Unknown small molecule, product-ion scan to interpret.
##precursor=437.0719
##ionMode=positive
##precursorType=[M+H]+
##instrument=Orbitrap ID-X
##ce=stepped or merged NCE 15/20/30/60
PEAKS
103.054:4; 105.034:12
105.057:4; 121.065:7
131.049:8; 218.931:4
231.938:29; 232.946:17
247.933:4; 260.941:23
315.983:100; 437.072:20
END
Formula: C19H21IN2O2
Smiles: CCOc1cc(CNCCc2ccccc2)cc(I)c1OCC#N
